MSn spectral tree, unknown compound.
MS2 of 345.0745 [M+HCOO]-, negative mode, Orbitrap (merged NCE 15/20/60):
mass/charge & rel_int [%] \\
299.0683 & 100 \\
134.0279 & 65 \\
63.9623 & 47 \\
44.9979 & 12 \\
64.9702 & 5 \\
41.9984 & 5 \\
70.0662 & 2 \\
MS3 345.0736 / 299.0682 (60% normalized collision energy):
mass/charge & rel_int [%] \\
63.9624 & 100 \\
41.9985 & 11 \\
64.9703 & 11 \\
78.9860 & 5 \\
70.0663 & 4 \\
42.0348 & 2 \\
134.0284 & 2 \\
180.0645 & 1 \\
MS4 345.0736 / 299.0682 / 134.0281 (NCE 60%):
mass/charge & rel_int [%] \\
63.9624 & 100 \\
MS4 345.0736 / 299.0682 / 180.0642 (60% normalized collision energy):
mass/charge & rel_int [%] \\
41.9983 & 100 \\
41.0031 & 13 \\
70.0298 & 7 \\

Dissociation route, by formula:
C11H16F3N2O5S-, minus CH2O2 gives C10H14F3N2O3S-, minus C6H6F3NO gives C4H8NO2S-
C11H16F3N2O5S-, minus CH2O2 gives C10H14F3N2O3S-, minus C3H5NO2S gives C7H9F3NO-
Which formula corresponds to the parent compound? C10H15F3N2O3S. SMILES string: O=C(NCC1(C(F)(F)F)CC1)N1CCS(=O)(=O)CC1.
